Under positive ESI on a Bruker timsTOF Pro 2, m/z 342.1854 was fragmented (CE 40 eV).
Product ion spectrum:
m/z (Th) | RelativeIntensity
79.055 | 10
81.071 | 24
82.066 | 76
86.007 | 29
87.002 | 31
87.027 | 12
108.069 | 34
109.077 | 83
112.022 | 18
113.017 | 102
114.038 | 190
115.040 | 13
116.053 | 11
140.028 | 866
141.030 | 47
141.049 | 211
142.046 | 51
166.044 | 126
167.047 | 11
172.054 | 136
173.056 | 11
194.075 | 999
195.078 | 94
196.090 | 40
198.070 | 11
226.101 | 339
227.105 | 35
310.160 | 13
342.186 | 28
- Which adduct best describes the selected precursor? [M+H]+
- Formula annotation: C16H27N3O3S
- Assigned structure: C1CCCOC1COC1CCN(c2nc(CCOC)ns2)CC1
